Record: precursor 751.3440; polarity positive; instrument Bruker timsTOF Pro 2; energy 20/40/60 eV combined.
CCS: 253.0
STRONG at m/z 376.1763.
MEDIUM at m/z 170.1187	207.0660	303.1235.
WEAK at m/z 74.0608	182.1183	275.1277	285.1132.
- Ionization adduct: [2M+H]+
- Exact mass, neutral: 375.1682
- m/z 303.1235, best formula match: C17H19O5+
- Empirical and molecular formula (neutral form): C20H25NO6
- What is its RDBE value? 9
- Connectivity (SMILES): COc1c(C)c2c(c(O)c1CC=C(C)CCC(=O)N1CC(O)C1)C(=O)OC2
